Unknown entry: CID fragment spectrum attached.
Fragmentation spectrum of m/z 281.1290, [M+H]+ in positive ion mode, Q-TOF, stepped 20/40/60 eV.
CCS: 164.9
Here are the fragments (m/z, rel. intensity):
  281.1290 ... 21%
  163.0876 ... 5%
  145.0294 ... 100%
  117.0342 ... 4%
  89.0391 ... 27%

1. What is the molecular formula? C17H16N2O2
2. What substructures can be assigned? amide; benzene ring; pyridine; furan
3. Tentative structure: CCN(Cc1ccccn1)C(=O)c1coc2ccccc12
